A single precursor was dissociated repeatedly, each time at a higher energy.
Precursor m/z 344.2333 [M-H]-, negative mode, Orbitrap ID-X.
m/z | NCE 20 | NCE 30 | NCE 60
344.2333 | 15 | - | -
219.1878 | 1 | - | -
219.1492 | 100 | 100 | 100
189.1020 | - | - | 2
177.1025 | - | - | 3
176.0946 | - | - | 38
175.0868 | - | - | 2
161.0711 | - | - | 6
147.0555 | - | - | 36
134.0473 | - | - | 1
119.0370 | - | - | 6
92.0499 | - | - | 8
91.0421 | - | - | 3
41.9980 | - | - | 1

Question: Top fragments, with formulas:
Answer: 176.0946 C10H12N2O-, 147.0555 C8H7N2O-
Question: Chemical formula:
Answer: C20H31N3O2
Question: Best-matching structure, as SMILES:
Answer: CCCN(CCC)C(=O)c1ccc(NC(=O)NC2CCCCC2)cc1
